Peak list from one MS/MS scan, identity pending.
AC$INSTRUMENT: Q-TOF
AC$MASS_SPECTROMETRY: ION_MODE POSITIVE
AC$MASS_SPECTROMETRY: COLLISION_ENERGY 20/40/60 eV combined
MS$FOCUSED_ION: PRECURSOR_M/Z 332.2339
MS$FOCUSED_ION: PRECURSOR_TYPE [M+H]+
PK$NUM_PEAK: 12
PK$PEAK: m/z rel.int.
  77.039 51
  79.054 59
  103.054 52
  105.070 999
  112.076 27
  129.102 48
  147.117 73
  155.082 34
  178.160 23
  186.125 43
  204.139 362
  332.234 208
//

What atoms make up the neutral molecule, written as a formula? C19H29N3O2. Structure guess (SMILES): CCC(Cc1ccc(C)cc1)N(C)C(=O)NC1CCC(=O)N(C)C1. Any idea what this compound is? 3-methyl-1-(1-methyl-6-oxopiperidin-3-yl)-3-[1-(4-methylphenyl)butan-2-yl]urea.
